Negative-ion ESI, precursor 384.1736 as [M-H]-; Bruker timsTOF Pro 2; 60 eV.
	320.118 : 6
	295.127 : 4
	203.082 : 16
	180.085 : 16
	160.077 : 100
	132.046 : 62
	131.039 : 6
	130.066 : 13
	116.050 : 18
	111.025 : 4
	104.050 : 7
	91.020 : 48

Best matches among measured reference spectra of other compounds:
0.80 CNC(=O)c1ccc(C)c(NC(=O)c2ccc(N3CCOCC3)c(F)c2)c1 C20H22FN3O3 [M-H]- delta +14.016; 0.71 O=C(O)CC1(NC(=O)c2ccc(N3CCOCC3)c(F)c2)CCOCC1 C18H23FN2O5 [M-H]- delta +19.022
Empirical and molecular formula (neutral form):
C21H24FN3O3
Note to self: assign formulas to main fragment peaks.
320.118 C19H15FN3O-, 203.082 C11H11N2O2-, 180.085 C10H11FNO-, 160.077 C10H10NO-, 132.046 C8H6NO-, 130.066 C9H8N-, 116.050 C8H6N-, 104.050 C7H6N-
Name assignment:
N-[5-(ethylcarbamoyl)-2-methylphenyl]-3-fluoro-5-(morpholin-4-yl)benzamide
Predicted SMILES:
CCNC(=O)c1ccc(C)c(NC(=O)c2cc(F)cc(N3CCOCC3)c2)c1
